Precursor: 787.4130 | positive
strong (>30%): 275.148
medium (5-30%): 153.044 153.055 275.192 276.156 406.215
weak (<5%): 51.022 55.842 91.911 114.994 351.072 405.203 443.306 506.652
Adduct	[2M+Na]+
Formula	C20H26N6O2
Rdbe	11
Smiles	COCCN1C(=O)CC(CNCc2cccc3cn[nH]c23)C1c1cnn(C)c1
Instrument	Bruker timsTOF Pro 2
Collision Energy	60 eV
Ccs	283.4
